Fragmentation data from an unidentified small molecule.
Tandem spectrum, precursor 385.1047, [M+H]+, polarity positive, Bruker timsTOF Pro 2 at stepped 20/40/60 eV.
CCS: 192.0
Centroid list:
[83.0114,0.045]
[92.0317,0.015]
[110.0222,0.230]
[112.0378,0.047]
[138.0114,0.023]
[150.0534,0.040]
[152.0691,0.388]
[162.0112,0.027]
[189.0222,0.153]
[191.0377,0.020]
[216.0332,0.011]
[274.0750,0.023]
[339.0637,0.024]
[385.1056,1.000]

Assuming [M+H]+, subtracting the adduct gives 385.1047 - 1.0073 = 384.0974 Da for the neutral.
176 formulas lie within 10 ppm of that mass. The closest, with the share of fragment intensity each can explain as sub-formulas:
C13H17F4N4O3P 0.0 ppm, 100%
C20H12N6O3 +0.9 ppm, 100%
C12H13F5N6O3 +1.3 ppm, 100%
C17H13FN6O4 -2.1 ppm, 100%
C17H16ClF3N4O +2.5 ppm, 100%
No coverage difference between C17H16ClF3N4O and C20H12N6O3 was observed; formula = C17H16ClF3N4O (+2.5 ppm, RDBE 10).
Formulas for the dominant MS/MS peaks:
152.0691 C6H9F3N+, loss of C11H8ClN3O
150.0534 C6H7F3N+, loss of C11H10ClN3O
112.0378 C3H5F3N+, loss of C14H12ClN3O
110.0222 C3H3F3N+, loss of C14H14ClN3O
83.0114 C2H2F3+, loss of C15H15ClN4O
Solution: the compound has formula C17H16ClF3N4O and SMILES c1cc(Cl)ccc1-c1nccc(C(=O)NC2CCN(CC(F)(F)F)C2)n1.
